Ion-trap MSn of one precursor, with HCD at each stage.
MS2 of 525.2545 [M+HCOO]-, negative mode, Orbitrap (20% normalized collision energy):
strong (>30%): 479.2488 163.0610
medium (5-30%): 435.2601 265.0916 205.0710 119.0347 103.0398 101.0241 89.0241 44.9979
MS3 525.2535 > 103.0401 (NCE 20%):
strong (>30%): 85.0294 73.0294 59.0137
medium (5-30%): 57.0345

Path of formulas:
C23H41O13- -(C19H34O10)-> C4H7O3-
Candidate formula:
C22H40O11
Class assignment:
Fatty Acyls / Fatty acyl glycosides
Canonical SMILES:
CC(=CCCC(C)(C)O)CCOC1OC(COC2OC(C)C(O)C(O)C2O)C(O)C(O)C1O
